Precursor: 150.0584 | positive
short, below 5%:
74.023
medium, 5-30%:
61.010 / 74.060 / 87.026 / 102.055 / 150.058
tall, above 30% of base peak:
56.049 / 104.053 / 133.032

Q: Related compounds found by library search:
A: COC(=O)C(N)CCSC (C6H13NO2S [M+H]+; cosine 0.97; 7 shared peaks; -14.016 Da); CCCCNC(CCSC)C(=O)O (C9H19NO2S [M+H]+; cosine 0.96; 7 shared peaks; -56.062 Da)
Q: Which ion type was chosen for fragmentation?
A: [M+H]+
Q: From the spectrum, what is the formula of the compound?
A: C5H11NO2S
Q: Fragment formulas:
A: 133.032 C5H9O2S+, 104.053 C4H10NS+, 102.055 C4H8NO2+, 87.026 C4H7S+, 74.060 C3H8NO+, 61.010 C2H5S+, 56.049 C3H6N+
Q: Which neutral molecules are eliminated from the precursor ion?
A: H3N (ammonia) to 133.032; CH2O2 (formic acid (or H2O + CO)) to 104.053; CH4S (methanethiol) to 102.055
Q: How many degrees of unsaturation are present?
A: 1
Q: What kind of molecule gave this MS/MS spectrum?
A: Amino acids, peptides, and analogues
Q: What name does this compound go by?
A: L-methionine
Q: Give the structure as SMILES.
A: CSCCC(N)C(=O)O
Q: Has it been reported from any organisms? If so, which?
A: Caenorhabditis elegans, Homo sapiens and others
Q: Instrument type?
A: Orbitrap ID-X
Q: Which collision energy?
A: 15% (normalized)
